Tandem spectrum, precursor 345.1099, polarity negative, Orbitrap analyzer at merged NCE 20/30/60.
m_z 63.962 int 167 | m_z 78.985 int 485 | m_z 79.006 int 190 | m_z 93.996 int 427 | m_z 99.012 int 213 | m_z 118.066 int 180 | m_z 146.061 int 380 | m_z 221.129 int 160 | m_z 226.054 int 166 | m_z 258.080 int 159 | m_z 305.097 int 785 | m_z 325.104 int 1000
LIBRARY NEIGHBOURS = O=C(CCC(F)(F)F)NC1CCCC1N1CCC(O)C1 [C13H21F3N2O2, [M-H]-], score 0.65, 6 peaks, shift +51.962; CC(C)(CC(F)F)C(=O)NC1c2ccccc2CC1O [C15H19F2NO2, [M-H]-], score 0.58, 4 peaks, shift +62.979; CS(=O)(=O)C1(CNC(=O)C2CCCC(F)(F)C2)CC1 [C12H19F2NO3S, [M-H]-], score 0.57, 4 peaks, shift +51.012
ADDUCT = [M-H]-
FORMULA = C12H21F3N2O4S
RDBE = 2
SMILES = COC1(CNC(=O)CCC(F)(F)F)CCN(S(C)(=O)=O)CC1
